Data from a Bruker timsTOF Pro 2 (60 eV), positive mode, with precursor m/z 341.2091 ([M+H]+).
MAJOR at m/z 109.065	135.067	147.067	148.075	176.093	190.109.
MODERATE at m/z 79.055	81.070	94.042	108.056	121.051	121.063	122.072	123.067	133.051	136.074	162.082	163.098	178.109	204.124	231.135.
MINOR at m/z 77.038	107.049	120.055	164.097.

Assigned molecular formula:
C18H24N6O
Structural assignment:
C1CN(Cc2ccc(CC)o2)CCN1c1nc(C)nc2c1cnn2C
Which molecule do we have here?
1-{1,6-dimethyl-1H-pyrazolo[3,4-d]pyrimidin-4-yl}-4-[(5-ethylfuran-2-yl)methyl]piperazine
